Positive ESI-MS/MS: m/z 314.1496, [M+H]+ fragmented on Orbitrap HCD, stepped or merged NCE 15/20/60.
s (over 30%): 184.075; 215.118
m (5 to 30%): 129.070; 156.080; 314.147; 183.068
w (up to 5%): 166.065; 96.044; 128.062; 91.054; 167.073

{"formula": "C17H19N3O3", "smiles": "CC(=O)NCC(=O)N(C)Cc1cccnc1Oc1ccccc1", "name": "2-ACETAMIDO-N-METHYL-N-[(2-PHENOXYPYRIDIN-3-YL)METHYL]ACETAMIDE"}
